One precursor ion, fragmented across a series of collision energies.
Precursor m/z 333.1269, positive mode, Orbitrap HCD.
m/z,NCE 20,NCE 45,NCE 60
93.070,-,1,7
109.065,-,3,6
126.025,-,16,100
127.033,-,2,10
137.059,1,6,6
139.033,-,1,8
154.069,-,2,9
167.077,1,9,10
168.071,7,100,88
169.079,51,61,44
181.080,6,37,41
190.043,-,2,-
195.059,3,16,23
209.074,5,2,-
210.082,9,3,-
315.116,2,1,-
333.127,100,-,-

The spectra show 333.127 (C17H21N2O3S+) as the strongest signal at low energy, with 126.025 (C5H6N2S+) taking its place at high energy.
Q: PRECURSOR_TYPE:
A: [M+H]+
Q: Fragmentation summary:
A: 195.059 C9H11N2OS+, 181.080 C9H13N2S+, 169.079 C8H13N2S+, 168.071 C8H12N2S+, 127.033 C5H7N2S+, 126.025 C5H6N2S+
Q: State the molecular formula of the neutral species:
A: C17H20N2O3S
Q: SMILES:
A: COc1ccc(OCC(=O)Nc2nc3c(s2)CC(C)CC3)cc1
Q: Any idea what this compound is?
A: 2-(4-methoxyphenoxy)-N-(6-methyl-4,5,6,7-tetrahydro-1,3-benzothiazol-2-yl)acetamide
